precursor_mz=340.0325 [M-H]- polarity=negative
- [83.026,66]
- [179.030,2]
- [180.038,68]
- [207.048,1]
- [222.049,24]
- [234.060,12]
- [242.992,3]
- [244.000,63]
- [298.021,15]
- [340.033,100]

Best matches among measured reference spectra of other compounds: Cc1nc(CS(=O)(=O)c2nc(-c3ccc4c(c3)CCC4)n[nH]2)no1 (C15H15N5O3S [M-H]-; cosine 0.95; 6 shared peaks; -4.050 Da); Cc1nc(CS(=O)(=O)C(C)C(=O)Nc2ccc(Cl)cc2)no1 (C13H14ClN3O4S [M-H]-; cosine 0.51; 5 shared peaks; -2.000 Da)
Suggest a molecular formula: C12H9F2N5O3S
Annotation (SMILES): C(c1noc(C)n1)S(=O)(=O)c1nc(-c2cc(F)cc(F)c2)n[nH]1
Compound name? 3-({[3-(3,5-difluorophenyl)-1H-1,2,4-triazol-5-yl]sulfonyl}methyl)-5-methyl-1,2,4-oxadiazole
Instrument: Bruker timsTOF Pro 2
Collision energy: 20/40/60 eV combined
Collision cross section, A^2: 171.8
